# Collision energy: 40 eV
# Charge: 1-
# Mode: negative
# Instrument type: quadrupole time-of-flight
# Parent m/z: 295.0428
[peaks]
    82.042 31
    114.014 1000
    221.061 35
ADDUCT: [M-H]-
FORMULA: C12H13ClN4OS
SMILES: Cc1ccc(Cl)cc1NC(=O)CSc1ncnn1C
